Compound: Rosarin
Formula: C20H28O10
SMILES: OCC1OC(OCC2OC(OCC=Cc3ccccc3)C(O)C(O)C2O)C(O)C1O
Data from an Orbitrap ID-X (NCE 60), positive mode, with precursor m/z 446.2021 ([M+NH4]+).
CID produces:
strong (>30%): 117.070 [C9H9+]
medium (5-30%): 91.054 [C7H7+] 115.054 [C9H7+]
weak (<5%): 55.018 [C3H3O+] 57.033 [C3H5O+] 69.033 [C4H5O+] 73.028 [C3H5O2+] 85.028 [C4H5O2+]
